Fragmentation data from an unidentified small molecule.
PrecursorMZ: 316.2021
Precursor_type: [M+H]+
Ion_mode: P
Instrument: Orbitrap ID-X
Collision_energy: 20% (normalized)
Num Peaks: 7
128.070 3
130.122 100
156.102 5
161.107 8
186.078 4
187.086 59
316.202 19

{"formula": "C18H25N3O2", "smiles": "OCCC1CCCCN1C(=O)Nc1cn(CC)c2ccccc12"}
